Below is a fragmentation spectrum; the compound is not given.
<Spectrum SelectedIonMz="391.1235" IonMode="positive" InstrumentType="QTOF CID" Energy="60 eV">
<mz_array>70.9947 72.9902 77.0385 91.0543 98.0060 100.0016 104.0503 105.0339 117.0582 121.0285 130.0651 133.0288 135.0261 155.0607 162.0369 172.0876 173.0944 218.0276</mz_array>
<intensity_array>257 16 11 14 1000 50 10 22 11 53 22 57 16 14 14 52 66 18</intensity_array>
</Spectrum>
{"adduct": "[M+H]+", "formula": "C21H18N4O2S", "smiles": "Cc1cn(-c2ccccc2)nc1NC(=O)c1ccccc1OCc1cscn1"}
